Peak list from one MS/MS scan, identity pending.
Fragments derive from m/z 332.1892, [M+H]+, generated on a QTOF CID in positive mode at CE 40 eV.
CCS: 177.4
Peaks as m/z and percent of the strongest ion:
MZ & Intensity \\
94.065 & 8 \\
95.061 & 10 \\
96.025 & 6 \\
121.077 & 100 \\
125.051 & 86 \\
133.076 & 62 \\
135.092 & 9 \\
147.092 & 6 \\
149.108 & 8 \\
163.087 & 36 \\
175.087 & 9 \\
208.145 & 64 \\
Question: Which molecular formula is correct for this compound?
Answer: C17H22FN5O
Question: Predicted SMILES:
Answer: CCN1C(=O)CCC(CNc2ncccc2F)C1c1cnn(C)c1
Question: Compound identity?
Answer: (5R,6S)-1-ethyl-5-{[(3-fluoropyridin-2-yl)amino]methyl}-6-(1-methyl-1H-pyrazol-4-yl)piperidin-2-one
